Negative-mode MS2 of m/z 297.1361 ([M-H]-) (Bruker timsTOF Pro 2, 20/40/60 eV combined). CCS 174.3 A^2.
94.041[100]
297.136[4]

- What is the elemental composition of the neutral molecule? C16H18N4O2
- Note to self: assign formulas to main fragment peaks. 94.041 C4H4N3-
- Compound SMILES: COc1cccc(C2(NC(=O)Nc3ccnnc3)CCC2)c1
